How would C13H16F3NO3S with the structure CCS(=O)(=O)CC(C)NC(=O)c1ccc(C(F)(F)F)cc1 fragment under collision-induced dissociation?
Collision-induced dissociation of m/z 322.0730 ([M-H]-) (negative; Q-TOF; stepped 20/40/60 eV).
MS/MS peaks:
strong (>30%): 63.963 93.002 322.073
medium (5-30%): 78.987 107.017 188.033
weak (<5%): 145.027 214.049
